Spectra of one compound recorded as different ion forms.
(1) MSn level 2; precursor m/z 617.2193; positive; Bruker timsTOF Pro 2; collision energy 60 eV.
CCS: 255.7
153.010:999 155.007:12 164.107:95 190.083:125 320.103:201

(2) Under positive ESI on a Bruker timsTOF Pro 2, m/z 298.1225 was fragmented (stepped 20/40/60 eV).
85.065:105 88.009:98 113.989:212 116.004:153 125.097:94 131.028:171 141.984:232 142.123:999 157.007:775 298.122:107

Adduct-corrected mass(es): 297.1150 from 617.2193 as [2M+Na]+; 297.1152 from 298.1225 as [M+H]+.
What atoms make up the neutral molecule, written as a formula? C13H19N3O3S. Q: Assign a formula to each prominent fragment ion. from the [M+H]+ precursor, 157.007 C5H5N2O2S+, 142.123 C8H16NO+, 141.984 C4H2N2O2S+, 131.028 C4H7N2OS+, 113.989 C3H2N2OS+. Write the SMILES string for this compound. O1CCCCC1C1(NC(=O)Nc2ncc(OC)s2)CC1.
